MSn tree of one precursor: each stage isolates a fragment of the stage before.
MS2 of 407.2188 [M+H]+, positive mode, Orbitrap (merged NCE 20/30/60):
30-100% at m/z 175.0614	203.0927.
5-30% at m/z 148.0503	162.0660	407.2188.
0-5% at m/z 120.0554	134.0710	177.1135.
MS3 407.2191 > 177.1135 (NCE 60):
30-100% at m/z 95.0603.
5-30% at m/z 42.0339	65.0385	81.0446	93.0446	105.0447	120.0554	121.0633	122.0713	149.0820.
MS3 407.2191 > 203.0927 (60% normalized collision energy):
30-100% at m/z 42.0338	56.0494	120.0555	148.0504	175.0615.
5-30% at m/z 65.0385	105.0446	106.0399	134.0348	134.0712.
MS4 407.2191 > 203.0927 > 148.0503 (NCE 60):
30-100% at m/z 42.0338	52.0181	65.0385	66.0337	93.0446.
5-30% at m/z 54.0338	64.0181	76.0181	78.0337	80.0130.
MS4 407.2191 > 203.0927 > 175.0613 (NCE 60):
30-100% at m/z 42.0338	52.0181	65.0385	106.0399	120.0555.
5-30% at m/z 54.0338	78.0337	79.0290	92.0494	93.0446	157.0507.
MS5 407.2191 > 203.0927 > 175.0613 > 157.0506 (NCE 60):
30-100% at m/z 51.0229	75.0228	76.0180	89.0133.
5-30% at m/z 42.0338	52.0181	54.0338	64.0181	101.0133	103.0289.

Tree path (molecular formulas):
C22H27N6O2+ -(C13H14N2O2)-> C9H13N4+
C22H27N6O2+ -(C12H16N2O)-> C10H11N4O+ -(C3H5N)-> C7H6N3O+
C22H27N6O2+ -(C12H16N2O)-> C10H11N4O+ -(C2H4)-> C8H7N4O+ -(H2O)-> C8H5N4+
formula: C22H26N6O2
smiles: CCn1cc(-c2nn(C)cc2C(=O)NC2CCCN(c3ccc(C)cc3)C2=O)cn1
